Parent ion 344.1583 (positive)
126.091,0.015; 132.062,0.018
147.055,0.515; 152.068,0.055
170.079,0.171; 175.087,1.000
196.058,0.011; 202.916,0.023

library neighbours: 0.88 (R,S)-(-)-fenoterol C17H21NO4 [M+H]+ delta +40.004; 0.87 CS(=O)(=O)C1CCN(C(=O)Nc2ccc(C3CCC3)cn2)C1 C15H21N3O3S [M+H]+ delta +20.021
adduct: [M+H]+
formula: C16H20F3N3O2
smiles: O=C(Nc1ccc(C2CCC2)cn1)N1CCC(O)(C(F)(F)F)CC1
instrument: Orbitrap ID-X
collision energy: NCE 45
